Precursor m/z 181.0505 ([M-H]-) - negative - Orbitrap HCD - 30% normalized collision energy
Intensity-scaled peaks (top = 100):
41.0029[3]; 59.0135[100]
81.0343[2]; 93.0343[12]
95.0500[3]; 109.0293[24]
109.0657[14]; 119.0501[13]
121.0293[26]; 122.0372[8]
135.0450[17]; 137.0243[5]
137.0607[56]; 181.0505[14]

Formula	C9H10O4
Smiles	C(CC(=O)O)c1ccc(O)c(O)c1
Name	Dihydrocaffeic acid
